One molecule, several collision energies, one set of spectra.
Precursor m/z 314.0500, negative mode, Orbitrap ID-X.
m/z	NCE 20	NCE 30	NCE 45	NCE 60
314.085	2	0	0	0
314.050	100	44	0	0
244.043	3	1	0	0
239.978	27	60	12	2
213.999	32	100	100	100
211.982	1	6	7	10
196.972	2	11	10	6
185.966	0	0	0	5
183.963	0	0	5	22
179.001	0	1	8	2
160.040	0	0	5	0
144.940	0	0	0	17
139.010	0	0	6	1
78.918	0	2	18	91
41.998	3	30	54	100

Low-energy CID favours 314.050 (C12H17BrN3O2-), whereas high-energy CID favours 41.998 (CNO-).
{"adduct": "[M-H]-", "fragments": "239.978 C8H7BrN3O-, 213.999 C7H9BrN3-, 196.972 C7H6BrN2-, 183.963 C6H5BrN2-, 144.940 C3H2BrN2-, 78.918 Br-, 41.998 CNO-", "formula": "C12H18BrN3O2", "smiles": "CC(C)(C)OC(=O)N1CCCC1c1ncc(Br)[nH]1"}
